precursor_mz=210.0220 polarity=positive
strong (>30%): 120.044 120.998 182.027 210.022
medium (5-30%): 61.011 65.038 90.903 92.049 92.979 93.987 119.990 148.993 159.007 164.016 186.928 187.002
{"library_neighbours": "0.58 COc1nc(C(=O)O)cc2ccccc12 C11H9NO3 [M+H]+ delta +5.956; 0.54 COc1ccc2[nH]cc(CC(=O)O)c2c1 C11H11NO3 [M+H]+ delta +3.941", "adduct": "[M+H]+", "formula": "C9H7NO3S", "groups": "carboxylic acid; methoxy; benzene ring", "smiles": "COc1ccc2c(C(=O)O)nsc2c1", "instrument": "Orbitrap ID-X, MSn scans merged into one pseudo-MS2", "collision_energy": "NCE 20/40/45/60 merged"}
